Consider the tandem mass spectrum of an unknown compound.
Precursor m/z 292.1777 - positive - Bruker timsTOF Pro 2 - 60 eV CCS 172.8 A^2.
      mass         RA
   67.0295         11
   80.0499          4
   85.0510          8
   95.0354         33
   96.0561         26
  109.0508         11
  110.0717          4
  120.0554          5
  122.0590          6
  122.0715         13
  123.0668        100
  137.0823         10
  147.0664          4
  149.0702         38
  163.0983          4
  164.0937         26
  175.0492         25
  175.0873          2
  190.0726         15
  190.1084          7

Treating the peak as [M+H]+ leaves a neutral of 292.1777 - 1.0073 = 291.1704 Da.
10 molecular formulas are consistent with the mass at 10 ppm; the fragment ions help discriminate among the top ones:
C12H26N3O3P -2.6 ppm, 75%
C14H21N5O2 +3.1 ppm, 100%
C13H25NO6 +7.7 ppm, 88%
C9H19F2N9 -9.4 ppm, 75%
Top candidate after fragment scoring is C14H21N5O2 at +3.1 ppm with RDBE 7.
Fragment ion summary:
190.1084 C9H12N5+, loss of C5H10O2
164.0937 C7H10N5+, loss of C7H12O2
147.0664 C7H7N4+, loss of C7H15NO2
80.0499 C5H6N+, loss of C9H16N4O2
What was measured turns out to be CCOC(=O)C(C)C(C)Nc1cc(CC)nc2ncnn12, i.e. C14H21N5O2.
